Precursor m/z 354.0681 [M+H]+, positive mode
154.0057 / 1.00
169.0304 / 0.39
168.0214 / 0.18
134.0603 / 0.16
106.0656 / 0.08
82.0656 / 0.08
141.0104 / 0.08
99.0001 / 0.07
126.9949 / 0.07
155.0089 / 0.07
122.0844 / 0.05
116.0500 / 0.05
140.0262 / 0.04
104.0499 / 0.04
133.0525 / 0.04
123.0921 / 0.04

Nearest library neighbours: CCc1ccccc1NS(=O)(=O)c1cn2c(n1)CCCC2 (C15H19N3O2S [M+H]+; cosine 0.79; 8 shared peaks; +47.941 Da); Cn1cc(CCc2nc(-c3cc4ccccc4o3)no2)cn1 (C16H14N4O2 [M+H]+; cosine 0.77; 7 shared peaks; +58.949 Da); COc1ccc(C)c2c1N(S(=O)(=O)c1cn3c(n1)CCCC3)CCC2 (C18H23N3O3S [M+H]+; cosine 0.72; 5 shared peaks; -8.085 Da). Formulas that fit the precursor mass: C11H17FN3O5PS (-0.7 ppm), C15H16ClN3O3S (+2.1 ppm), C7H21Cl2N7OS2 (-5.0 ppm); 124 CHNOPSFCl formulas within 10 ppm. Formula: C15H16ClN3O3S. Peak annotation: 168.0214 C8H7ClNO+, 154.0057 C7H5ClNO+, 141.0104 C7H6ClO+, 134.0603 C8H8NO+, 126.9949 C6H4ClO+, 122.0844 C7H10N2+, 106.0656 C7H8N+, 99.0001 C5H4Cl+. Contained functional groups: aniline nitrogen; sulfonamide; benzene ring; imidazole; aryl chloride. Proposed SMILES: O=S(=O)(c1cn2c(n1)CCCC2)N1CCOc2c(Cl)cccc21. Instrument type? Bruker timsTOF Pro 2. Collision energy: 60 eV. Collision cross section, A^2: 172.2.
